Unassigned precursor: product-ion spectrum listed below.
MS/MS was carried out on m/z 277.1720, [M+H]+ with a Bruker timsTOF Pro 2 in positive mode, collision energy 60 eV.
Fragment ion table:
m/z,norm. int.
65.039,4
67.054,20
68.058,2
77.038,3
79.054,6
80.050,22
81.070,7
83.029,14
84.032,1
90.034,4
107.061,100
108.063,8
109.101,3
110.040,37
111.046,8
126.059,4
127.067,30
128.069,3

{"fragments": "127.067 C6H8FN2+; 110.040 C6H5FN+; 107.061 C6H7N2+; 90.034 C6H4N+; 81.070 C6H9+; 80.050 C5H6N+; 79.054 C6H7+; 67.054 C5H7+", "formula": "C16H21FN2O", "rdbe": "7", "groups": "amide, aniline nitrogen, benzene ring, aryl fluoride", "smiles": "CC(=O)Nc1cc(NC2CCC3CCCC32)ccc1F"}
